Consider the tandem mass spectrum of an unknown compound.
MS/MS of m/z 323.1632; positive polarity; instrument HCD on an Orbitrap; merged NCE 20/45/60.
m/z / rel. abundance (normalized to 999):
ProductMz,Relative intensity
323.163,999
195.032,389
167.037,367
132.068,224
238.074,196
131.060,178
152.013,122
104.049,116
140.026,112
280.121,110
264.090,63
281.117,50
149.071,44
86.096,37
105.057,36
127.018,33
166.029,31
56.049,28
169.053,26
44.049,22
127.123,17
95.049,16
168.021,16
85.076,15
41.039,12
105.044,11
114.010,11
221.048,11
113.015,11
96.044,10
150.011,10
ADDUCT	[M+H]+
FORMULA	C16H23ClN4O
SMILES	CC(C)N1CCN(C(=O)c2cc(NC3CC3)ncc2Cl)CC1
